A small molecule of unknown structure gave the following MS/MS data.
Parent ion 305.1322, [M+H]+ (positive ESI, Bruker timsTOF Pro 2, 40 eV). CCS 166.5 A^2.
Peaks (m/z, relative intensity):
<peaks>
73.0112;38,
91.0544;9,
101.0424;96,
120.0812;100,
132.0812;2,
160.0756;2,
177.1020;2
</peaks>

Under [M+H]+, neutral M equals 305.1322 - 1.0073 = 304.1249 Da.
The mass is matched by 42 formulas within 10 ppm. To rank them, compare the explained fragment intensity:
C16H20N2O2S +1.2 ppm, 100%
C11H21ClN6S +4.0 ppm, 100%
C9H17FN8OS +6.3 ppm, 100%
C9H20N8S2 -1.0 ppm, 99%
Same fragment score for C16H20N2O2S and C11H21ClN6S; reported formula C16H20N2O2S (error +1.2 ppm, RDBE 8).
Assigned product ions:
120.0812 C8H10N+, loss of C8H11NO2S
101.0424 C5H9S+, loss of C11H12N2O2
91.0544 C7H7+, loss of C9H14N2O2S; benzyl/tropylium
73.0112 C3H5S+, loss of C13H16N2O2
The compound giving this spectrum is 1-methyl-4-[1-(methylsulfanyl)cyclobutanecarbonyl]-2,3,4,5-tetrahydro-1H-1,4-benzodiazepin-2-one, C16H20N2O2S, SMILES C1c2ccccc2N(C)C(=O)CN1C(=O)C1(SC)CCC1.
